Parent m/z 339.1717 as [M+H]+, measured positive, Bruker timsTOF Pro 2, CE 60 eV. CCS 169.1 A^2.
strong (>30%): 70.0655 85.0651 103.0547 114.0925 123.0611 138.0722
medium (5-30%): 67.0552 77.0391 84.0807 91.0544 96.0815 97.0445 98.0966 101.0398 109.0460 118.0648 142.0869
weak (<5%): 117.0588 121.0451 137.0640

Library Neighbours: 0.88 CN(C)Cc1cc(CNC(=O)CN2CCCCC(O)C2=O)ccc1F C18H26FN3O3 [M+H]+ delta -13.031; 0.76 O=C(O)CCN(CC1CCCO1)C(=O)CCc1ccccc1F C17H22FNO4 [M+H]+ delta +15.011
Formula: C17H23FN2O4
Diagnostic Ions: 109.0460 = fluorobenzyl, 91.0544 = benzyl/tropylium, 77.0391 = phenyl
Smiles: COCc1cc(CNC(=O)CN2CCCCC(O)C2=O)ccc1F
